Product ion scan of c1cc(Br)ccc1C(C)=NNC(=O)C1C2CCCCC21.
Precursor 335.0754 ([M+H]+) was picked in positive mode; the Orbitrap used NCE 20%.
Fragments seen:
95.085 3 C7H11+
123.080 3 C8H11O+
138.091 3 C8H12NO+
140.107 2 C8H14NO+
195.976 32 C8H7BrN+
197.991 5 C8H9BrN+
213.002 6 C8H10BrN2+
238.981 56 C9H8BrN2O+
293.065 3 C14H18BrN2+
335.075 100 C16H20BrN2O+
